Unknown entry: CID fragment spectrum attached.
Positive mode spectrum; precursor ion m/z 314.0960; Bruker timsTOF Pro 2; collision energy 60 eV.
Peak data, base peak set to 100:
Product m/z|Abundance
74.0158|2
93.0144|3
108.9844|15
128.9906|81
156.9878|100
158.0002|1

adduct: [M+H]+
formula: C15H17ClFNO3
smiles: O=C(O)CCC1CCCN(C(=O)c2ccc(Cl)cc2F)C1
